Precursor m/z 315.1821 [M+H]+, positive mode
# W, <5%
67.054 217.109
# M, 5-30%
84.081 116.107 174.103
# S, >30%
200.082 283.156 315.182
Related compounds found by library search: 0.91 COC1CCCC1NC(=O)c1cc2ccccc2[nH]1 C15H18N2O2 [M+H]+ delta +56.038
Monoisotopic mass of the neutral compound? 314.1743
Formulas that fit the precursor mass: C17H22N4O2 (+1.7 ppm), C15H27N2O3P (-3.5 ppm), C9H27ClN8S (-6.3 ppm), C15H21F3N4 (+9.5 ppm), C12H20F2N8 (-9.8 ppm); 28 CHNOPSFCl formulas within 10 ppm
MolecularFormula: C17H22N4O2
Structure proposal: COC1(CNC(=O)Nc2cc(C)n(-c3ccccc3)n2)CCC1
MS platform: Bruker timsTOF Pro 2
Collision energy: 20 eV
CCS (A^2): 179.8
